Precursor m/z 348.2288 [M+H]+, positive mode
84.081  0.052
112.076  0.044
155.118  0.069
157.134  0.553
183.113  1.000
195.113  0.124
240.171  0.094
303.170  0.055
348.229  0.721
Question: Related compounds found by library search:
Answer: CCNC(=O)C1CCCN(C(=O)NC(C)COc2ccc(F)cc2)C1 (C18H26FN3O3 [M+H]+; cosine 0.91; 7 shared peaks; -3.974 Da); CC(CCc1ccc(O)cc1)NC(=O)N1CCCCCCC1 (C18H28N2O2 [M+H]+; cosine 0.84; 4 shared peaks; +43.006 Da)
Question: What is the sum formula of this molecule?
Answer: C19H29N3O3
Question: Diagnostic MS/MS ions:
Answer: 84.081 = tetrahydropyridinium (piperidine type)
Question: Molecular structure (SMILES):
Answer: CCNC(=O)C1CCCN(C(=O)NC(C)COc2cccc(C)c2)C1
Question: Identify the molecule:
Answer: N3-ethyl-N1-[1-(3-methylphenoxy)propan-2-yl]piperidine-1,3-dicarboxamide
Question: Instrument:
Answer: Bruker timsTOF Pro 2
Question: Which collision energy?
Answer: 20 eV
Question: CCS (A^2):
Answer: 187.6
